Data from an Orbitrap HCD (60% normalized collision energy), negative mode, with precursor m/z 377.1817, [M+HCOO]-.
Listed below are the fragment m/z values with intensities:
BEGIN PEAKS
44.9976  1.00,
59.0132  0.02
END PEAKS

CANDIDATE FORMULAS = C16H28O7 (0.0 ppm), C12H24F4N4O2 (-0.1 ppm), C10H21FN10O2 (+0.6 ppm), C17H27ClF2N2 (+1.2 ppm), C15H23F3N4O (+3.3 ppm); 16 CHNOPSFCl formulas within 5 ppm
FORMULA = C16H28O7
RDBE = 3
CLASS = Lipids and lipid-like molecules > Prenol lipids > Terpene glycosides
NP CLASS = Terpenoids > Monoterpenoids
GROUPS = alcohol, glycoside, prenyl
NAME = Rosiridin
SMILES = CC(C)=CCC(O)C(C)=CCOC1OC(CO)C(O)C(O)C1O
